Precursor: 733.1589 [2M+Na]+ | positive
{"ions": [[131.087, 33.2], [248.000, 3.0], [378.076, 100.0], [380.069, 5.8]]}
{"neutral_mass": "355.0854", "formula": "C17H16F3NO2S", "groups": "sulfonamide, benzene ring, trifluoromethyl", "smiles": "c1ccc(S(=O)(=O)NC(c2ccccc2)C2CC2)c(C(F)(F)F)c1", "instrument": "Bruker timsTOF Pro 2", "collision_energy": "40 eV", "ccs": "248.9"}
